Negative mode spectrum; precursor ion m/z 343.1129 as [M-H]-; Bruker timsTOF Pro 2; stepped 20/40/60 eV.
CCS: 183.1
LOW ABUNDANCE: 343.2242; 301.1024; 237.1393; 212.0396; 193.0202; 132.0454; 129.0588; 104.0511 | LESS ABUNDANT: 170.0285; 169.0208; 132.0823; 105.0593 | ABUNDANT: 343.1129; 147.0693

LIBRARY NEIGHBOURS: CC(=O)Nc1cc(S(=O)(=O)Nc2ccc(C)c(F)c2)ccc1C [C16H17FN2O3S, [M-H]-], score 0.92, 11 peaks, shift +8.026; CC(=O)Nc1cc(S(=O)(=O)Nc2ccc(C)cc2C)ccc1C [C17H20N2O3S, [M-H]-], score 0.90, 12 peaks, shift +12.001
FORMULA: C18H20N2O3S
FRAGMENTS: 170.0285 C7H8NO2S-, 169.0208 C7H7NO2S-, 147.0693 C9H9NO-, 132.0823 C9H10N-, 105.0593 C7H7N-
SMILES: CC(=O)Nc1cc(S(=O)(=O)Nc2ccc3c(c2)CCC3)ccc1C
